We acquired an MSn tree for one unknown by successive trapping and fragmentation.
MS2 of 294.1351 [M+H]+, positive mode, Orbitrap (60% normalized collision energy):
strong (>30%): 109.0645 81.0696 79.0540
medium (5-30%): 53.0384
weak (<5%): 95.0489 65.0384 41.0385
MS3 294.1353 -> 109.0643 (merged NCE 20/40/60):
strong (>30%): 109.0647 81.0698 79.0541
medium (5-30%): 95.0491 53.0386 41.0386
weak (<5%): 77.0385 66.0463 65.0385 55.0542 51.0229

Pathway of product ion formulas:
C16H16N5O+ -(C9H7N5)-> C7H9O+
{"formula": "C16H15N5O", "smiles": "CC1=C(C(=O)Nc2cnn(-c3ncccc3C#N)c2)CCC1"}
